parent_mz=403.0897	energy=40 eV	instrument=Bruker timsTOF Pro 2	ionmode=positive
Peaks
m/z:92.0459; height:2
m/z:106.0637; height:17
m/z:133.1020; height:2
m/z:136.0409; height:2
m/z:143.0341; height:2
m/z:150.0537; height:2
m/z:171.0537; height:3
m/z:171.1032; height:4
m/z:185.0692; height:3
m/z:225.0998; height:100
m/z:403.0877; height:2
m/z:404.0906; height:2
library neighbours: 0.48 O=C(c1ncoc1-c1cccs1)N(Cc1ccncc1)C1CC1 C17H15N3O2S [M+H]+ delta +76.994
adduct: [M+Na]+
formula: C18H18F2N2O3S
precursor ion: C18H18F2N2NaO3S+
smiles: c1c(F)ccc(S(=O)(=O)Nc2ccccc2C(=O)N2CCCCC2)c1F
